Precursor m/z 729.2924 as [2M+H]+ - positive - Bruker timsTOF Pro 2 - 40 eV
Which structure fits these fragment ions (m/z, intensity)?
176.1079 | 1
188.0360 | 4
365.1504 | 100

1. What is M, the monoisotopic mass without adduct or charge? 364.1423
2. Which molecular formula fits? C21H20N2O4
3. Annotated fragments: 365.1504 C21H21N2O4+; 188.0360 C10H6NO3+
4. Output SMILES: COc1cccc2c1CCN(C(=O)c1ccc3c(c1)C(=O)N(C)C3=O)CC2
